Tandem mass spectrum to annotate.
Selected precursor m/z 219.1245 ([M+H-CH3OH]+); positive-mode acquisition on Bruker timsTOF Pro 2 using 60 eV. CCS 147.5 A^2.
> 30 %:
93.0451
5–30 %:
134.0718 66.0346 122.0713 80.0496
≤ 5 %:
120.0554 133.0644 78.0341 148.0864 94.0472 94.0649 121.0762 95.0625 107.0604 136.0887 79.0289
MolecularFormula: C12H18N4O2. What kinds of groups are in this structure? lactam, methoxy, aniline nitrogen, piperazine, pyrimidine. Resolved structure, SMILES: COCCN1CCN(c2nccc(C)n2)CC1=O.
